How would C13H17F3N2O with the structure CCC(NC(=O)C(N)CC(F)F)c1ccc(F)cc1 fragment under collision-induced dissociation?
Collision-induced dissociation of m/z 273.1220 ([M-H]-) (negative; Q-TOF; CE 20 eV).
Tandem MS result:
"mass/charge","relative abundance"
"253.1148","999"
"233.1089","751"
"96.0323","111"
"178.0661","55"
"177.0588","47"
CCS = 159.3
